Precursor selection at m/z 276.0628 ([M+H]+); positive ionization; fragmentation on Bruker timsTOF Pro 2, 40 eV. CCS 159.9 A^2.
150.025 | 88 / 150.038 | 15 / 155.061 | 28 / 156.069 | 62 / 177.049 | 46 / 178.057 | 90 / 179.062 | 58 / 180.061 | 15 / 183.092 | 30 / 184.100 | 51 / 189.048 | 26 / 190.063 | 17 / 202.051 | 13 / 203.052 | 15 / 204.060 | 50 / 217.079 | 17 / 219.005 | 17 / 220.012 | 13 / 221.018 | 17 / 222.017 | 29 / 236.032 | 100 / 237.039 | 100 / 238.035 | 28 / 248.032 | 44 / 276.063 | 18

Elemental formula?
C13H13N3S2
Main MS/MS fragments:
248.032 C11H10N3S2+; 237.039 C10H11N3S2+; 236.032 C10H10N3S2+; 222.017 C9H8N3S2+; 219.005 C10H7N2S2+; 204.060 C10H10N3S+; 203.052 C10H9N3S+; 189.048 C10H9N2S+
Top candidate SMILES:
C1CCCc2c1sc1nc(SCC#C)nc(N)c21
